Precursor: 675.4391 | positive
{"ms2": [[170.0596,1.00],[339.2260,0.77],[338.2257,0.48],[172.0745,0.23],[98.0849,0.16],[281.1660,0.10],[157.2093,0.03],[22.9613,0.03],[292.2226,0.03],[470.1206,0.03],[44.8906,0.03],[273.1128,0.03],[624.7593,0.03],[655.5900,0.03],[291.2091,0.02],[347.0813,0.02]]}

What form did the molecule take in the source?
[2M+H]+
Exact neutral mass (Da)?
337.2154
So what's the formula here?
C21H27N3O
Which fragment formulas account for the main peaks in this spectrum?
338.2257 C21H28N3O+, 172.0745 C11H10NO+, 170.0596 C11H8NO+
Report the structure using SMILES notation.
Cc1nc2ccccc2cc1C(=O)N1CCCN(C2CCCC2)CC1
Known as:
3-(4-cyclopentyl-1,4-diazepane-1-carbonyl)-2-methylquinoline
Which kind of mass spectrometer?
Bruker timsTOF Pro 2
Which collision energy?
60 eV
CCS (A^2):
263.2
